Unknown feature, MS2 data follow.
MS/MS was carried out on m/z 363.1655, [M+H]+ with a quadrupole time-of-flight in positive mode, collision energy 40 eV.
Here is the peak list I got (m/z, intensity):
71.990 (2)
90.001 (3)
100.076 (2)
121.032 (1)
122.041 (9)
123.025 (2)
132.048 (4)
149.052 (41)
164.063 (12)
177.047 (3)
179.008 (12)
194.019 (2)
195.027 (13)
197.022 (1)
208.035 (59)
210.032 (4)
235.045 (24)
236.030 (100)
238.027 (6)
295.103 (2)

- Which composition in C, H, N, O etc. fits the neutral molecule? C18H23FN4OS
- Deduced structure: CC(C)NC(=O)CSc1nnc(-c2ccccc2F)n1C1CCCC1
